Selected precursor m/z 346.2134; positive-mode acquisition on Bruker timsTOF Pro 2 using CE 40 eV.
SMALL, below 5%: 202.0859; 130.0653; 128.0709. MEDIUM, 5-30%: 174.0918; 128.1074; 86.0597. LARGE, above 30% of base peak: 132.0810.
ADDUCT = [M+H]+
FORMULA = C19H27N3O3
SMILES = CC(=O)N1Cc2ccccc2CC1C(=O)NC(C)CN1CCOCC1
